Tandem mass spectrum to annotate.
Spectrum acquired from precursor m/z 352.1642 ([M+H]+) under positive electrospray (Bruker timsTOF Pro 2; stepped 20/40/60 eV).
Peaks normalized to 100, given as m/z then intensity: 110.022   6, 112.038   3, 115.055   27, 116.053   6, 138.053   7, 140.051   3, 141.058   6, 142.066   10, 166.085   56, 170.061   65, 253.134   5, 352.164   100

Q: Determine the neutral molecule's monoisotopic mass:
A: 351.1558
Q: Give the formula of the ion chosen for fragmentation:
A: C18H21F3N3O+
Q: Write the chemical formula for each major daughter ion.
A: 253.134 C16H17N2O+, 170.061 C11H8NO+, 166.085 C7H11F3N+, 138.053 C5H7F3N+, 110.022 C3H3F3N+
Q: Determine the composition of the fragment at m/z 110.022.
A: C3H3F3N+
Q: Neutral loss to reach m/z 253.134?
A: C2H4F3N
Q: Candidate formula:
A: C18H20F3N3O
Q: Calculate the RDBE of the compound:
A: 9
Q: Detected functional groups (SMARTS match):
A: amide, tertiary amine, nitrile, benzene ring, piperidine, trifluoromethyl
Q: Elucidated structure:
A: N#CC1(c2ccc(C(=O)NC3CCCN(CC(F)(F)F)C3)cc2)CC1
